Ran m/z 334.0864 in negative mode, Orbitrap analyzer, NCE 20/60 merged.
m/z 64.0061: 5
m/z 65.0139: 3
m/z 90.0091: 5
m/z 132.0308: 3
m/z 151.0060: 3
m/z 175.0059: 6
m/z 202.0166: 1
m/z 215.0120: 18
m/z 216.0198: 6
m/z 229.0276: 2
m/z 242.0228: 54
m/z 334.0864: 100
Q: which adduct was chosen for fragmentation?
[M-H]-
Formulas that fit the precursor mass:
C13H19F2N3OS2 (-0.3 ppm), C18H14ClN5 (-0.3 ppm), C10H24Cl2N3O3P (+1.3 ppm), C9H18N7O3PS (+2.2 ppm), C10H20F2NO7P (-2.6 ppm); 39 CHNOPSFCl formulas within 5 ppm
Formula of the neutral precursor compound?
C18H14ClN5
SMILES:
c1cc(-n2ncc3c(NCc4ccccc4)ncnc32)ccc1Cl
